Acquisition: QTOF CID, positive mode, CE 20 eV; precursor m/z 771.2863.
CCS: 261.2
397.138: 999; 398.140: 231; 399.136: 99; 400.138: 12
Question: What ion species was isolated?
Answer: [2M+Na]+
Question: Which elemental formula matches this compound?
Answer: C17H24F2N2O3S
Question: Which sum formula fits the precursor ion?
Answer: C34H48F4N4NaO6S2+
